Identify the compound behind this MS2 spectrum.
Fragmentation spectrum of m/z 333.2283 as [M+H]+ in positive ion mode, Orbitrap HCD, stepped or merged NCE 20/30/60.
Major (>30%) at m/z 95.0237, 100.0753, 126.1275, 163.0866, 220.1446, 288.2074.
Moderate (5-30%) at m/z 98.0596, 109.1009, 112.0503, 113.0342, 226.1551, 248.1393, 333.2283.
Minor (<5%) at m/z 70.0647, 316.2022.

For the [M+H]+ case the neutral comes to 333.2283 - 1.0073 = 332.2210 Da.
5 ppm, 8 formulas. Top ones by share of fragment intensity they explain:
C18H28N4O2 -0.6 ppm, 100%
C13H29ClN8 +2.0 ppm, 48%
C11H25FN10O +4.0 ppm, 69%
C15H29FN4O3 -4.0 ppm, 44%
The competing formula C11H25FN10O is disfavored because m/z 288.2074, explained by C18H28N4O2 as C17H26N3O+, is not a subformula ion of it.
The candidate C18H28N4O2 wins on explained fragment intensity; error -0.6 ppm, RDBE 7.
Peak-by-peak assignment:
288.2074 C17H26N3O+, loss of formamide (or NH3 + CO) (CH3NO)
248.1393 C13H18N3O2+, loss of C5H11N
220.1446 C12H18N3O+, loss of C6H11NO
163.0866 C9H11N2O+, loss of C9H18N2O
126.1275 C8H16N+, loss of C10H13N3O2
113.0342 C4H5N2O2+, loss of C14H24N2
100.0753 C5H10NO+, loss of C13H19N3O
98.0596 C5H8NO+, loss of C13H21N3O
95.0237 C4H3N2O+, loss of C14H26N2O
Final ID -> CC1(C)CCC(NC(=O)c2ccnn2C2CCCC2)(C(N)=O)CC1 | C18H28N4O2
